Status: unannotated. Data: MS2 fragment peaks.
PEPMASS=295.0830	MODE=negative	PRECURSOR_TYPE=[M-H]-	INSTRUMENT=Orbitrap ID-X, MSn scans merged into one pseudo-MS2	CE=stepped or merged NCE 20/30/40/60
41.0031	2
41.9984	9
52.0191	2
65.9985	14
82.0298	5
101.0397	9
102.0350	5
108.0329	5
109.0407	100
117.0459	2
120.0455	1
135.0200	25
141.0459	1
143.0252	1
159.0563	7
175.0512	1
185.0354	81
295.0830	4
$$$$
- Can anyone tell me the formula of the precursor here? C15H11N4O3-
- Peak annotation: 185.0354 C10H5N2O2-, 159.0563 C9H7N2O-, 135.0200 C6H3N2O2-, 109.0407 C5H5N2O-, 41.9984 CNO-
- How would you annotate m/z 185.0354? C10H5N2O2-
- For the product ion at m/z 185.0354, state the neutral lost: C5H6N2O
- Formula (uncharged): C15H12N4O3
- Structure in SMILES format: O=C(Cc1n[nH]c(=O)c2ccccc12)Nc1ccc[nH]c1=O
